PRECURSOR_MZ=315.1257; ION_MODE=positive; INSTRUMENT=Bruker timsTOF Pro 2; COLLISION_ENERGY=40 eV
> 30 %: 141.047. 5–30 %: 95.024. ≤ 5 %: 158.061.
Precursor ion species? [M+H]+. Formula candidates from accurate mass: C17H19N2O2P (0.0 ppm), C16H15FN4O2 (+1.7 ppm), C9H12F2N10O (+6.6 ppm); 47 CHNOPSFCl formulas within 10 ppm. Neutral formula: C16H15FN4O2. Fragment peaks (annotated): 141.047 C6H6FN2O+, 95.024 C4H3N2O+. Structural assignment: c1c(C(=O)Nc2cc(-c3ncco3)ccc2C)cnn1CCF.
